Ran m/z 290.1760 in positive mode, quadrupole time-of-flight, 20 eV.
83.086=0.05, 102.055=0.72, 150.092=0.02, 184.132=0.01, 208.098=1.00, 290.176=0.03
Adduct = [M+H]+
Candidate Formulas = C10H23N7OS (+0.8 ppm), C17H23NO3 (+3.2 ppm), C7H21F2N7O3 (+4.6 ppm), C12H23F4NO2 (+7.7 ppm), C10H20FN7O2 (+8.6 ppm); 12 CHNOPSFCl formulas within 10 ppm
Formula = C17H23NO3
Fragments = 208.098 C11H14NO3+; 102.055 C4H8NO2+; 83.086 C6H11+
Smiles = O=C(COC1CCCCC1)N1CCOc2ccccc2C1
